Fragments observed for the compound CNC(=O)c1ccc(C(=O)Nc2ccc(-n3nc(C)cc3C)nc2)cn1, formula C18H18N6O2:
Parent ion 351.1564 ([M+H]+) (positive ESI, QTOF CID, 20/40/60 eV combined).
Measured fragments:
351.157:1.00
292.120:0.13
223.099:0.11
333.145:0.09
251.094:0.08
264.126:0.08
187.099:0.07
160.088:0.06
196.051:0.04
147.076:0.04
120.068:0.04
146.075:0.04
265.117:0.04
237.114:0.04
224.096:0.03
106.029:0.03
